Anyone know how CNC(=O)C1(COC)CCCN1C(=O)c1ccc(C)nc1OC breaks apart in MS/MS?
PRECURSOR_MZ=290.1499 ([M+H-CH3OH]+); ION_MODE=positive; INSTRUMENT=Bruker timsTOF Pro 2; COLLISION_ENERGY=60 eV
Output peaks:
strong (>30%): 92.0495 [C6H6N+] 150.0557 [C8H8NO2+] 120.0446 [C7H6NO+]
medium (5-30%): 65.0387 [C5H5+] 94.0646 [C6H8N+] 107.0367 [C6H5NO+]
weak (<5%): 79.0419 [C5H5N+] 78.0334 [C5H4N+] 67.0542 [C5H7+] 173.1081 [C11H13N2+] 93.0341 [C6H5O+] 122.0594 [C7H8NO+]
CCS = 165.0
